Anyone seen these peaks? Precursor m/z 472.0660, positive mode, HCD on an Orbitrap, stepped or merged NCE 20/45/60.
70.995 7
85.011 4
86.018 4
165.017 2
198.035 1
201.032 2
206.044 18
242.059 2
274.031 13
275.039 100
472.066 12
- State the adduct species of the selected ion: [M+H]+
- Formula: C21H17F4NO3S2
- Molecule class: Benzene and substituted derivatives / Phenoxyacetic acid derivatives
- Enter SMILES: S(Cc1sc(-c2ccc(C(F)(F)F)c(F)c2)nc1C)c1ccc(OCC(=O)O)c(C)c1
